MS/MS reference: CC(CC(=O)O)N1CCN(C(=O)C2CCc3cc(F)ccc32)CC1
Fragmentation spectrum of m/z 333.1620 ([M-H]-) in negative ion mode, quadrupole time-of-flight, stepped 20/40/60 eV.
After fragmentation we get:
135.061 3 C9H8F-
161.041 22 C10H6FO-
161.076 3
163.056 7
171.114 79 C8H15N2O2-
247.124 36
333.162 100 C18H22FN2O3-
CCS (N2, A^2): 193.7
